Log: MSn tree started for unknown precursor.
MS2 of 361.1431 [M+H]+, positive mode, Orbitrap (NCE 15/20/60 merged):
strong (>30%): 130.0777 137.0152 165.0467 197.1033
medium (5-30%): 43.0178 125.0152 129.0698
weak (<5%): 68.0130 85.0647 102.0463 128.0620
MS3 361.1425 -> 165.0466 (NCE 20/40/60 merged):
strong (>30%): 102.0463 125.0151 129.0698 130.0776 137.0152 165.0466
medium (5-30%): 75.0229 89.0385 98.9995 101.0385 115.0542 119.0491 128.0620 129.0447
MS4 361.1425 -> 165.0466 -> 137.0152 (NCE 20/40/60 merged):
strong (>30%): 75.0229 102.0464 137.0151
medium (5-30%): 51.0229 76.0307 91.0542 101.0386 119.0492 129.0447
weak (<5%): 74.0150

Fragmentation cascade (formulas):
C18H22ClN4O2+ -(C8H12N4O2)-> C10H10Cl+ -(C2H4)-> C8H6Cl+
- Write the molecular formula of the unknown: C18H21ClN4O2
- Please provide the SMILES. CC1(Cn2cc(C(=O)NC3(c4ccc(Cl)cc4)CCC3)nn2)COC1
